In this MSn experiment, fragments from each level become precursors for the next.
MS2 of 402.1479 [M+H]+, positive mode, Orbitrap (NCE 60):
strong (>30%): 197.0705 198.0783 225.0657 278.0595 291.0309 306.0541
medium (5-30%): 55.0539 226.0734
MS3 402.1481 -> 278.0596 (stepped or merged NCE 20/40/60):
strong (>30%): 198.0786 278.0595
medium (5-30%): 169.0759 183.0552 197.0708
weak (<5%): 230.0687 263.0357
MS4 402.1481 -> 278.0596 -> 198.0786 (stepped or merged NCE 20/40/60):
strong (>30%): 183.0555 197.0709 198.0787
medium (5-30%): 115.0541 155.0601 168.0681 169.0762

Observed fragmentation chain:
C20H24N3O4S+ -(C8H12O)-> C12H12N3O3S+ -(H2NO2S)-> C12H10N2O+
formula	C20H23N3O4S
smiles	CN1C(=O)c2cc(S(=O)(=O)NC3CCCCCC3)ccc2Oc2cccnc21
